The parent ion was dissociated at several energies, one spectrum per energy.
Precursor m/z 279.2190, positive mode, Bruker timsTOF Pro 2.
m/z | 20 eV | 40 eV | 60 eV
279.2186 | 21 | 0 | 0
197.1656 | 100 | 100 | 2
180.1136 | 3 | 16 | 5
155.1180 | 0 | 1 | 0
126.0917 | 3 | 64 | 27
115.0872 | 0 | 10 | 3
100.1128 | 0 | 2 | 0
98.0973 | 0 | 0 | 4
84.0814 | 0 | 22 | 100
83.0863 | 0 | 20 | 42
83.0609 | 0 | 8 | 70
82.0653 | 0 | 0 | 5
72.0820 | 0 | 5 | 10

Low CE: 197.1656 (C11H21N2O+) most intense. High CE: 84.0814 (C5H10N+) most intense.
- Which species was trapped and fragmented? [M+H]+
- Which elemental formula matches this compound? C15H26N4O
- Please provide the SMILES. Cc1nccn1CC(C)CNC(=O)N1CCCC1(C)C
